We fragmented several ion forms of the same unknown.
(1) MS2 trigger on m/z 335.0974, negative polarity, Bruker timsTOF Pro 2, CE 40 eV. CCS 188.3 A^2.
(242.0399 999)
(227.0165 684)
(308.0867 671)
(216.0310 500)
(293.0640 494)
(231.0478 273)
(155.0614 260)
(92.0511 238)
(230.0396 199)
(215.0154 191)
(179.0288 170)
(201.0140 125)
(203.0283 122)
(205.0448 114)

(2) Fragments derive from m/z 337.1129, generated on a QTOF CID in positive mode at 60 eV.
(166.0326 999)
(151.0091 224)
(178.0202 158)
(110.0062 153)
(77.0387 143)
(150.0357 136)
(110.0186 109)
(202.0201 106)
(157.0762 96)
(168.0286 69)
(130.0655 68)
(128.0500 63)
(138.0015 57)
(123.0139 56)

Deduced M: 336.1047 from 335.0974 as [M-H]-, 336.1056 from 337.1129 as [M+H]+.
{"formula": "C18H16N4OS", "fragments": "from the [M-H]- precursor, 242.0399 C12H8N3OS-, 230.0396 C11H8N3OS-, 227.0165 C11H5N3OS-, 215.0154 C10H5N3OS-, 155.0614 C10H7N2-", "smiles": "CCc1cc2c(=O)[nH]c(Cc3cnn(-c4ccccc4)c3)nc2s1"}
